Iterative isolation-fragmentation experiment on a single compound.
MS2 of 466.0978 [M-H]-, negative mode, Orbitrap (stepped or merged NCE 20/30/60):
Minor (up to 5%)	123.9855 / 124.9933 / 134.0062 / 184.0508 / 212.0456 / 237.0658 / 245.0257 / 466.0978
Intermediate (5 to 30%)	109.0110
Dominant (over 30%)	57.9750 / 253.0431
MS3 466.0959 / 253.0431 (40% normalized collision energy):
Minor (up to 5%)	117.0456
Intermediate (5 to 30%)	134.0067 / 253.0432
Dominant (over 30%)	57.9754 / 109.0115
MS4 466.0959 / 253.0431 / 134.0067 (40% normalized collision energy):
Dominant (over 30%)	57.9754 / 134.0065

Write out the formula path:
C25H16N5O3S-, minus C11H7N3O2 gives C14H9N2OS-
formula: C25H17N5O3S
smiles: o1c(C=NNC(=O)c2ccncc2)ccc1Sc1nc2ccccc2c(=O)n1-c1ccccc1
